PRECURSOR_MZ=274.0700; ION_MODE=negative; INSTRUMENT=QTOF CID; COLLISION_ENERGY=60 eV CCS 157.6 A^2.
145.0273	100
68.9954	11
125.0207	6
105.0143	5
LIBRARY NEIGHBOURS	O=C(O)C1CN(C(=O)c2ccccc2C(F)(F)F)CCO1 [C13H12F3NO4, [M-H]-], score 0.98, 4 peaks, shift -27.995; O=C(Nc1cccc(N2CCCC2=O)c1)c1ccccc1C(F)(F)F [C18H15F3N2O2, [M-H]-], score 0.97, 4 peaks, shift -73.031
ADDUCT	[M-H]-
FORMULA	C12H12F3NO3
FRAGMENTS	145.0273 C7H4F3-; 125.0207 C7H3F2-; 68.9954 CF3-
SMILES	FC(F)(F)c1ccccc1C(=O)N(C)CCC(=O)O
